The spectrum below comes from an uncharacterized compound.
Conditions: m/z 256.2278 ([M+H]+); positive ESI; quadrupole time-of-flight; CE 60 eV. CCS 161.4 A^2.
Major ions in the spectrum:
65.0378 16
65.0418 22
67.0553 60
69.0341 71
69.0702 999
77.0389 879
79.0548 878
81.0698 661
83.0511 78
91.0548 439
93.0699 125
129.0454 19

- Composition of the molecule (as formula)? C15H29NO2
- What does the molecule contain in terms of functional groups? alcohol; secondary amine
- Identify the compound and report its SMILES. CC1CCCC(NCC2(CCO)CCOC2)C1C
